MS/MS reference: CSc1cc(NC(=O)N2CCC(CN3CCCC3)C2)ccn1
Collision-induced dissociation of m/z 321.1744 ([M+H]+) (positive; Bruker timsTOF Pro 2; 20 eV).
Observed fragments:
{155.1548, 100.0%} [C9H19N2+]
{321.1738, 48.3%} [C16H25N4OS+]
{181.1340, 46.7%} [C10H17N2O+]
{167.0281, 45.0%} [C7H7N2OS+]
{84.0811, 5.4%} [C5H10N+]
{197.1038, 4.4%}
{169.0251, 3.1%}
Collision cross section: 179.0
